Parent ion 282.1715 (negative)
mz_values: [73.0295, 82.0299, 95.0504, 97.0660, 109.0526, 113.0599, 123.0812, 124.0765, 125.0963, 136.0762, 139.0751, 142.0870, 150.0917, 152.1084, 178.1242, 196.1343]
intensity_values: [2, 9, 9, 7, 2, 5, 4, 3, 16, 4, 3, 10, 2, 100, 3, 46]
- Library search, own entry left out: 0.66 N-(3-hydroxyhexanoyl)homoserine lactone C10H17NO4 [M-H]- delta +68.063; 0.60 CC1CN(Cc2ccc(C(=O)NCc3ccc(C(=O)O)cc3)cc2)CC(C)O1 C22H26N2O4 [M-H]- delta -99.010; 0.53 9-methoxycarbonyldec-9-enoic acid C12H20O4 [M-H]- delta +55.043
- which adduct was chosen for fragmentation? [M-H]-
- Uncharged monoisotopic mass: 283.1784
- Which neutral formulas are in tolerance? C8H25N7O2S (-0.9 ppm), C15H25NO4 (+1.5 ppm), C13H27F2NOS (+2.2 ppm), C12H26FNO5 (-2.6 ppm), C16H21N5 (-3.2 ppm); 11 CHNOPSFCl formulas within 10 ppm
- Proposed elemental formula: C15H25NO4
- Annotate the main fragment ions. 196.1343 C11H18NO2-; 152.1084 C9H14NO-; 125.0963 C8H13O-
- Sum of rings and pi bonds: 4
- Proposed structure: CC(CN(C(=O)C1C(C)OC(C)C1C)C1CC1)C(=O)O
- MS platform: Bruker timsTOF Pro 2
- CE: 40 eV
- Collision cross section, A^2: 169.4
